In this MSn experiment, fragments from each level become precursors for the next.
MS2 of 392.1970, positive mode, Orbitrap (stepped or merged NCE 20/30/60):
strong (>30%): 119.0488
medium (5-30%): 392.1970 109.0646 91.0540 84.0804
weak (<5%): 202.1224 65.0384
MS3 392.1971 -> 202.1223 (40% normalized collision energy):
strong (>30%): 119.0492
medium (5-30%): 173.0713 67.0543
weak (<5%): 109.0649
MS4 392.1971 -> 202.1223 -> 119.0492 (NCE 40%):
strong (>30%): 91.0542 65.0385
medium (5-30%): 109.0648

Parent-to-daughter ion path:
C23H26N3O3+ -(C10H10N2O2)-> C13H16NO+ -(C5H9N)-> C8H7O+
- Ion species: [M+H]+
- Molecular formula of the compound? C23H25N3O3
- In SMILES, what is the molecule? Cc1ccc(C(=O)N2CCC(NC(=O)Cc3ccc4c(c3)NC(=O)C4)CC2)cc1
